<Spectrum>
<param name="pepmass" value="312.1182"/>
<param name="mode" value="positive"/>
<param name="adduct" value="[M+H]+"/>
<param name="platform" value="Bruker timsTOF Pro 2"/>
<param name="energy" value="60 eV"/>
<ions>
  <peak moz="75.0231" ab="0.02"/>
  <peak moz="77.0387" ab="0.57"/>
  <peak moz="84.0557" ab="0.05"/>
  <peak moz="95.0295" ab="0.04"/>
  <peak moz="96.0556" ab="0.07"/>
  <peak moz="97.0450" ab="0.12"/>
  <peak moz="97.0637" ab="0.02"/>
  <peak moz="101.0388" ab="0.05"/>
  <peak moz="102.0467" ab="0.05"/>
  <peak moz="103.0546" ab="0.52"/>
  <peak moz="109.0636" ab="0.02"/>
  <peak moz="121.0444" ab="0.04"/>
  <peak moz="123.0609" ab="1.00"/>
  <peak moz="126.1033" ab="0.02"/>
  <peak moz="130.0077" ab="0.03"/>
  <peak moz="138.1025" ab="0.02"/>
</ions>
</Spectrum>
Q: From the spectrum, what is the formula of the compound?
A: C14H18FN3O2S
Q: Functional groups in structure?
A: aniline nitrogen; sulfonamide; benzene ring; pyrazole; aryl fluoride
Q: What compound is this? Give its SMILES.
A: C(c1ccc(C)c(F)c1)S(=O)(=O)Nc1cc(CCC)[nH]n1
